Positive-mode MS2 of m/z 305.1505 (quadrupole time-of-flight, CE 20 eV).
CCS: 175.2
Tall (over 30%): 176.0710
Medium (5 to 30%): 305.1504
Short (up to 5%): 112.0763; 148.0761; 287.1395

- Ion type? [M+H]+
- Write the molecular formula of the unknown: C16H20N2O4
- Major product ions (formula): 287.1395 C16H19N2O3+, 176.0710 C10H10NO2+, 112.0763 C6H10NO+
- Groups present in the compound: carboxylic acid; amide; benzene ring; pyrrolidine
- Structure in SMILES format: CCC(=O)Nc1cccc(C(=O)N2CC(C)C(C(=O)O)C2)c1
